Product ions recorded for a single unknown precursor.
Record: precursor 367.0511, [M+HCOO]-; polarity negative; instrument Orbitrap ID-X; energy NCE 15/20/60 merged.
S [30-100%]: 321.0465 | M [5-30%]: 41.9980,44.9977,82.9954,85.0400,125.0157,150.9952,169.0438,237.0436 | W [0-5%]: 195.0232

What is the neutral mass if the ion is [M+HCOO]-? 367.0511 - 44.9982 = 322.0529 Da.
Of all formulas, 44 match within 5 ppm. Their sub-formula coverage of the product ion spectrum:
C11H13F2N2O5P -0.4 ppm, 100%
C12H13ClF2N2O4 -0.9 ppm, 100%
C16H10N4O2S +1.4 ppm, 100%
C10H16Cl2N6S -1.6 ppm, 100%
C15H15ClN2O2S -4.3 ppm, 100%
Coverage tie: C15H15ClN2O2S and C16H10N4O2S. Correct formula C15H15ClN2O2S, mass error -4.3 ppm, RDBE 9.
Product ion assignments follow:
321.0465 C15H14ClN2O2S-, loss of formic acid from the adduct (CH2O2)
237.0436 C11H10ClN2O2-, loss of C5H6O2S
169.0438 C7H9N2OS-, loss of C9H7ClO3
125.0157 C7H6Cl-, loss of C9H10N2O4S
85.0400 C3H5N2O-, loss of C13H11ClO3S
82.9954 C4H3S-, loss of C12H13ClN2O4
41.9980 CNO-, loss of C15H16ClNO3S; cyanate
Substructures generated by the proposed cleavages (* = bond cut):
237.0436 *C(=O)NCCNC(=O)Cc1ccc(Cl)cc1
169.0438 *NCCNC(=O)c1cccs1
125.0157 *Cc1ccc(Cl)cc1
82.9954 *c1cccs1
Annotation: O=C(Cc1ccc(Cl)cc1)NCCNC(=O)c1cccs1, C15H15ClN2O2S
